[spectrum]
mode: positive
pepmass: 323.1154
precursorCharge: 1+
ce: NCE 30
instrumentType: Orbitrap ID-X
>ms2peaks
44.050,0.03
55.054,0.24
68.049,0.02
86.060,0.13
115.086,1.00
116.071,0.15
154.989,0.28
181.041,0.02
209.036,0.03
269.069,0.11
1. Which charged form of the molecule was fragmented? [M+H]+
2. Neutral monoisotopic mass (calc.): 322.1084
3. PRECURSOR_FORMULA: C16H20ClN2O3+
4. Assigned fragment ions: 154.989 C7H4ClO2+, 115.086 C5H11N2O+, 55.054 C4H7+
5. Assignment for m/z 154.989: C7H4ClO2+
6. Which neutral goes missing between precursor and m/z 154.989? C9H16N2O
7. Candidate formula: C16H19ClN2O3
8. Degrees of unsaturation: 8
9. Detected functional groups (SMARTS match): amide; benzene ring; aryl chloride
10. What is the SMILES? CNC(=O)C1CN(C(=O)c2c(Cl)cccc2OCC2CC2)C1
